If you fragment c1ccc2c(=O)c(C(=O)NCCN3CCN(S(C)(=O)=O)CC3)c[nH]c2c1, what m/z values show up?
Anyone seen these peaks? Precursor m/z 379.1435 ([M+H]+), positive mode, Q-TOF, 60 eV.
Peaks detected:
ABUNDANT (>30%) at m/z 171.0558,172.0424.
LESS ABUNDANT (5-30%) at m/z 215.0829,116.0501,144.0453.
LOW ABUNDANCE (<5%) at m/z 128.0498.
CCS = 191.9
